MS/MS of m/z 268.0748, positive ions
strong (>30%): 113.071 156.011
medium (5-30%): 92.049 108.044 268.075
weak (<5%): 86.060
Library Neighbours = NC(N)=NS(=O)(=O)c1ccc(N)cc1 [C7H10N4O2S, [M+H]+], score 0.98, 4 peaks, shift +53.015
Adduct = [M+H]+
Neutral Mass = 267.0678
Candidate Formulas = C11H13N3O3S (-0.9 ppm), C6H14ClN7OS (+2.3 ppm), C11H11ClFN5 (-4.4 ppm); 14 CHNOPSFCl formulas within 5 ppm
Formula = C11H13N3O3S
Fragments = 156.011 C6H6NO2S+, 113.071 C5H9N2O+, 92.049 C6H6N+
Class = Benzenesulfonamides
Smiles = Cc1noc(NS(=O)(=O)c2ccc(N)cc2)c1C
Name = sulfisoxazole
Instrument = Orbitrap ID-X
Collision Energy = NCE 20
